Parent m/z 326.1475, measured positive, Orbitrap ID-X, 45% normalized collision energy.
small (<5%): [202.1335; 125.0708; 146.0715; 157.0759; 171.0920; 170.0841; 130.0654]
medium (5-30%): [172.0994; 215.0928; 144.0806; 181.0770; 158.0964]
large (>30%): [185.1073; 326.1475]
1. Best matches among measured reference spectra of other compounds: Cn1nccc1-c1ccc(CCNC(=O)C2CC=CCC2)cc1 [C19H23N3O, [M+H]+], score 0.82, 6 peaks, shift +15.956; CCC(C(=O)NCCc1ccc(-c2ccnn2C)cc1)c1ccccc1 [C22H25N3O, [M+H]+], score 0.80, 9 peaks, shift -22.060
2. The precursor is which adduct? [M+H]+
3. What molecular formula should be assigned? C16H18F3N3O
4. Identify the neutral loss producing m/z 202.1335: C4H3F3O
5. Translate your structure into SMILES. C(CNC(=O)CCC(F)(F)F)c1ccc(-c2ccnn2C)cc1
6. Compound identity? 4,4,4-trifluoro-N-{2-[4-(1-methyl-1H-pyrazol-5-yl)phenyl]ethyl}butanamide
